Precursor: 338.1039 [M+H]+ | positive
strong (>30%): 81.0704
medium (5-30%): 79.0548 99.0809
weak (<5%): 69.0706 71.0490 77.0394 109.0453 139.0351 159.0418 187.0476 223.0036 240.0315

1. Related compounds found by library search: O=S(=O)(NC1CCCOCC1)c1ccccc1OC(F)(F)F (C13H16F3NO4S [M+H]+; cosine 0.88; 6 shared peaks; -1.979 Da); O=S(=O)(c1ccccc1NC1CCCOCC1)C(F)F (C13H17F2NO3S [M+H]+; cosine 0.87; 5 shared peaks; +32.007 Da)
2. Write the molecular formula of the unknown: C14H18F3NO3S
3. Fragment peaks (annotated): 240.0315 C8H9F3NO2S+, 99.0809 C6H11O+, 81.0704 C6H9+
4. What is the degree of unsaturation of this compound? 5
5. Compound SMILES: O=S(=O)(NC1CCCOCC1)c1ccc(CC(F)(F)F)cc1
6. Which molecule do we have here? N-(oxepan-4-yl)-4-(2,2,2-trifluoroethyl)benzene-1-sulfonamide
7. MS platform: Bruker timsTOF Pro 2
8. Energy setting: 20/40/60 eV combined
9. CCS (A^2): 171.2
